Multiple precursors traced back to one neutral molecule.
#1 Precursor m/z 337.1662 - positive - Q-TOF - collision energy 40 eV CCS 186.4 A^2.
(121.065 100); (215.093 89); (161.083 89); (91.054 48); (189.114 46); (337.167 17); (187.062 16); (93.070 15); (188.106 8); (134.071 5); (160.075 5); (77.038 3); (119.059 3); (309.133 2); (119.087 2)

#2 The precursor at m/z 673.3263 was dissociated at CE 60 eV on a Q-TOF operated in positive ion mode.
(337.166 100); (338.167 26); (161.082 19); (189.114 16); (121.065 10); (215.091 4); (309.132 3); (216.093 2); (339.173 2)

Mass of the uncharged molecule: 336.1589 from 337.1662 as [M+H]+, 336.1595 from 673.3263 as [2M+H]+.
Write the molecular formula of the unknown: C19H20N4O2
Major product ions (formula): from the [2M+H]+ precursor, 337.166 C19H21N4O2+; 215.091 C11H11N4O+; 189.114 C10H13N4+; 161.082 C8H9N4+; 121.065 C8H9O+
Assigned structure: CCn1cnnc1-c1cccc(NC(=O)Cc2ccccc2OC)c1
